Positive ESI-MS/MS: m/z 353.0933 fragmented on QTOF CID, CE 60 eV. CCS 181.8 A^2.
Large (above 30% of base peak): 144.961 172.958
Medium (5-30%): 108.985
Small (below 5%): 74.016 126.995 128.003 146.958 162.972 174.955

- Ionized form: [M+H]+
- Precursor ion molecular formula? C16H19Cl2N4O+
- Key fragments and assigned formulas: 172.958 C7H3Cl2O+; 144.961 C6H3Cl2+; 108.985 C6H2Cl+
- For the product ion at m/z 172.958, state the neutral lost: C9H16N4
- Molecular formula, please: C16H18Cl2N4O
- Count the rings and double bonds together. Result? 9
- Molecular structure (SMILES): CC(C)Cc1nnc2n1CCN(C(=O)c1ccc(Cl)cc1Cl)C2
- Identity: 7-(2,4-dichlorobenzoyl)-3-(2-methylpropyl)-5H,6H,7H,8H-[1,2,4]triazolo[4,3-a]pyrazine
